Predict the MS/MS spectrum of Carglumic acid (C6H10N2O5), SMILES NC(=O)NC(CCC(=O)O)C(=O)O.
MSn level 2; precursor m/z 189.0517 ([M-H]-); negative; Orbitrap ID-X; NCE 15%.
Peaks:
strong (>30%): 146.0450 [C5H8NO4-]
medium (5-30%): 128.0346 [C5H6NO3-]
weak (<5%): 102.0554 [C4H8NO2-] 189.0506 [C6H9N2O5-]
